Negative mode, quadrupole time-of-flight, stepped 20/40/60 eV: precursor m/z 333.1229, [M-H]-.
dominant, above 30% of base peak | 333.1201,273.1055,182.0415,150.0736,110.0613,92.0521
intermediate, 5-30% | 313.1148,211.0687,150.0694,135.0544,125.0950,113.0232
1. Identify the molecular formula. C15H18F4N2O2
2. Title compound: 4-(difluoromethyl)-N-[(1S)-1-(2,4-difluorophenyl)ethyl]-4-hydroxypiperidine-1-carboxamide
3. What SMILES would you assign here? CC(NC(=O)N1CCC(O)(C(F)F)CC1)c1ccc(F)cc1F
